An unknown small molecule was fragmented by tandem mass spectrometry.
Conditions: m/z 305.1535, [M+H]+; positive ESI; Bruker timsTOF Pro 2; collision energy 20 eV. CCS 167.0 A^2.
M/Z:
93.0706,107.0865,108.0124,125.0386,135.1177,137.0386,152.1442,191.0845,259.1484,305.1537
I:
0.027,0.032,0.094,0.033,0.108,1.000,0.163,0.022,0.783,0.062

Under [M+H]+, neutral M equals 305.1535 - 1.0073 = 304.1462 Da.
There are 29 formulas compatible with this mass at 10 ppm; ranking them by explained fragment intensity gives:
C11H18F2N6O2 +1.0 ppm, 100%
C13H24N2O4S +1.8 ppm, 100%
C9H23F2N4O3P -4.5 ppm, 90%
Fragment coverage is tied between C13H24N2O4S and C11H18F2N6O2; the assignment is C13H24N2O4S (+1.8 ppm, RDBE 3).
Product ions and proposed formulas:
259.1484 C12H23N2O2S+, loss of formic acid (or H2O + CO) (CH2O2)
152.1442 C10H18N+, loss of C3H7NO4S
135.1177 C10H15+, loss of C3H10N2O4S
108.0124 C2H6NO2S+, loss of C11H19NO2
107.0865 C8H11+, loss of C5H14N2O4S
Product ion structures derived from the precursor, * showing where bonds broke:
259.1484 *C(NS(=O)(=O)N(C)C)C(C1CCC1)C1CCC1
152.1442 *NC(*)C(C1CCC1)C1CCC1
135.1177 *C(*)C(C1CCC1)C1CCC1
108.0124 *S(=O)(=O)N(C)C
The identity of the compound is CN(C)S(=O)(=O)NC(C(=O)O)C(C1CCC1)C1CCC1, formula C13H24N2O4S.
